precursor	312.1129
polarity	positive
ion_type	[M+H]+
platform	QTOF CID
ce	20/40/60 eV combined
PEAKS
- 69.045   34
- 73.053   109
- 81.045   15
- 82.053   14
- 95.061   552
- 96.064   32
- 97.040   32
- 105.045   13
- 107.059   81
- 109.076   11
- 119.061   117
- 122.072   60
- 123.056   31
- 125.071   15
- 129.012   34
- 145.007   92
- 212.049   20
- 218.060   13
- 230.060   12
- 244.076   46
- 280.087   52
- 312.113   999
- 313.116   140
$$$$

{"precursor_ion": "C12H18N5O3S+", "fragments": "145.007 C4H5N2O2S+, 119.061 C7H7N2+, 95.061 C5H7N2+", "formula": "C12H17N5O3S", "groups": "methoxy; sulfonamide; pyrrolidine; imidazole; pyrazole", "smiles": "COC1CC(c2ncc[nH]2)N(S(=O)(=O)c2ccnn2C)C1", "name": "5-{[(4R)-2-(1H-imidazol-2-yl)-4-methoxypyrrolidin-1-yl]sulfonyl}-1-methyl-1H-pyrazole"}
